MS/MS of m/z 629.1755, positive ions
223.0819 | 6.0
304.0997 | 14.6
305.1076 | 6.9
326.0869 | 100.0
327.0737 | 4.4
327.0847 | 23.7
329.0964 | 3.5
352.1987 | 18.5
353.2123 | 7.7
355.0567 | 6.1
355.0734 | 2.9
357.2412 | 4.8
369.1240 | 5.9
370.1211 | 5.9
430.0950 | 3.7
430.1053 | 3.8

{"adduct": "[2M+Na]+", "neutral_mass": "303.0929", "formula": "C16H17NO3S", "instrument": "Bruker timsTOF Pro 2", "collision_energy": "20 eV", "ccs": "268.8"}
